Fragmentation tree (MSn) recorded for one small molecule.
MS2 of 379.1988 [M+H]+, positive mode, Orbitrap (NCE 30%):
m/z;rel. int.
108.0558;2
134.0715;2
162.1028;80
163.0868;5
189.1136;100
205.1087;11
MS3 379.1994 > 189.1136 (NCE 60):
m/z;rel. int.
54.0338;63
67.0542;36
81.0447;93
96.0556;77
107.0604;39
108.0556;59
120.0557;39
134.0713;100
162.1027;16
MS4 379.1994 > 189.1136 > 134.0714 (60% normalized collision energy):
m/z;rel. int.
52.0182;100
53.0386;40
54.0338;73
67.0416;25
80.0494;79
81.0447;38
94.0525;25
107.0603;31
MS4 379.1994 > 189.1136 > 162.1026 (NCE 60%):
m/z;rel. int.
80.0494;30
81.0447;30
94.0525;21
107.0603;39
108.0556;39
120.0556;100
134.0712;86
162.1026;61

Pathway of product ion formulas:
C19H23N8O+ -(C9H10N4O)-> C10H13N4+ -(C3H5N)-> C7H8N3+
C19H23N8O+ -(C9H10N4O)-> C10H13N4+ -(CHN)-> C9H12N3+
{"formula": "C19H22N8O", "smiles": "Cc1ccc(-c2nnn(CC(=O)NC3CCCN(c4cccnn4)C3)n2)cc1"}
